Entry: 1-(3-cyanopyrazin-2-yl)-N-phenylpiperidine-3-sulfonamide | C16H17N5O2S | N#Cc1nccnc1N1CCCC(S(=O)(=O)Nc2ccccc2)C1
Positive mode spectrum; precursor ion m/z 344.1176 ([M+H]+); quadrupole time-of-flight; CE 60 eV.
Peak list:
159.067 999 (C8H7N4+); 133.051 846 (C6H5N4+); 132.056 638 (C7H6N3+); 104.024 634 (C5H2N3+); 171.067 502 (C9H7N4+)
145.052 501 (C7H5N4+); 93.057 499 (C6H7N+); 79.029 386 (C4H3N2+); 187.098 329 (C10H11N4+); 170.072 281 (C10H8N3+)
105.044 279 (C6H5N2+); 116.050 268; 160.075 264; 143.061 225 (C9H7N2+); 185.082 209 (C10H9N4+)
106.040 178 (C5H4N3+); 146.072 156 (C8H8N3+); 131.035 147 (C6H3N4+); 120.055 145 (C6H6N3+); 147.067 133 (C7H7N4+)
CCS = 176.2
